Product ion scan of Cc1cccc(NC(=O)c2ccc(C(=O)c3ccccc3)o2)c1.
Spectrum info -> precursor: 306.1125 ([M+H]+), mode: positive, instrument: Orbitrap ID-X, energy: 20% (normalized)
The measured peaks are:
95.0127:21[C5H3O2+] 136.0757:22[C8H10NO+] 173.0600:51[C11H9O2+] 199.0390:121[C12H7O3+] 228.0656:72[C13H10NO3+] 306.1128:999[C19H16NO3+]
